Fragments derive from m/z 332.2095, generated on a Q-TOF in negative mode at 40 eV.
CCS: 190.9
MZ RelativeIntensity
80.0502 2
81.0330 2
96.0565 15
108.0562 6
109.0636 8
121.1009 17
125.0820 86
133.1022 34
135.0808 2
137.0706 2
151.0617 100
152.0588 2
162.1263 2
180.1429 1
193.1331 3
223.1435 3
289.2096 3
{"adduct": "[M-H]-", "formula": "C17H27N5O2", "groups": "urea", "smiles": "CCc1nc(CNC(=O)N2CC3(CCC3)C2C2CCOCC2)n[nH]1"}
